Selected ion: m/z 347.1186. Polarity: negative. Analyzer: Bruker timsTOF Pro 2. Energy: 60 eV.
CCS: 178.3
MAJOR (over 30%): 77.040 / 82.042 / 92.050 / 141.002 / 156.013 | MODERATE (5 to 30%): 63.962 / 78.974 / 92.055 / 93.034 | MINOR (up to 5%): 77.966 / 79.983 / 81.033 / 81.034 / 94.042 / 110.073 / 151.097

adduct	[M-H]-
formula	C16H20N4O3S
smiles	c1cnn(CC)c1N1CCCC(NS(=O)(=O)c2ccccc2)C1=O
